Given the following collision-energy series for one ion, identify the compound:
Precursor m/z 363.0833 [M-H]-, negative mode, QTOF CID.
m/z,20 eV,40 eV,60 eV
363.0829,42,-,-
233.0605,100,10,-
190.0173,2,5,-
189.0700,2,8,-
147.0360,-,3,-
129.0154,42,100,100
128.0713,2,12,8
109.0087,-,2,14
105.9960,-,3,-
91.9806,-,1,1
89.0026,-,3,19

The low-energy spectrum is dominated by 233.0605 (C8H13N2O4S-), the high-energy spectrum by 129.0154 (C6H3F2O-).
{"fragments": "233.0605 C8H13N2O4S-; 129.0154 C6H3F2O-; 128.0713 C6H10NO2-; 89.0026 C6HO-", "formula": "C14H18F2N2O5S", "smiles": "O=C(O)C1CCN(S(=O)(=O)NCCOc2ccc(F)cc2F)CC1"}
